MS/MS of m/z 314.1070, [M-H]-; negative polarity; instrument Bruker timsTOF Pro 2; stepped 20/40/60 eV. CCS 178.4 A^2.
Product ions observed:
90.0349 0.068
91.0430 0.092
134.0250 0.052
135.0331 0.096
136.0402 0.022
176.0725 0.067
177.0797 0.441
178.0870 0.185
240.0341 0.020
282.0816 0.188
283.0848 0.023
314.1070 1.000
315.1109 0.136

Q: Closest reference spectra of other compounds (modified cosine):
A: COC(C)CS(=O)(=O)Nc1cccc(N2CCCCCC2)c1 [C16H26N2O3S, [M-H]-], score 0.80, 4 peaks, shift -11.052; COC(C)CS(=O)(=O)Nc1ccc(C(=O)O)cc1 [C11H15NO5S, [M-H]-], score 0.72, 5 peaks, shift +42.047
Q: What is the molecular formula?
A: C14H21NO5S
Q: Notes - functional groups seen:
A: ester; methoxy; aniline nitrogen; sulfonamide; benzene ring
Q: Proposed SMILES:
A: CCCOC(=O)c1ccc(NS(=O)(=O)CC(C)OC)cc1
